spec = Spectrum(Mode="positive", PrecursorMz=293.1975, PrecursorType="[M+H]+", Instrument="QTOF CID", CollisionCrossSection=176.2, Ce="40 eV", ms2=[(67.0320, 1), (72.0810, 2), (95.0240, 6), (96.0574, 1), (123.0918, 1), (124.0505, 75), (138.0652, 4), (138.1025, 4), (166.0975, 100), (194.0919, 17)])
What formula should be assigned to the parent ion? C15H25N4O2+
Neutral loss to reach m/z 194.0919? C6H13N
Composition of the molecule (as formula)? C15H24N4O2
Which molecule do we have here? 2-{[6-(cyclopentylmethoxy)pyrazin-2-yl](propyl)amino}acetamide
Resolved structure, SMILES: CCCN(CC(N)=O)c1cncc(OCC2CCCC2)n1
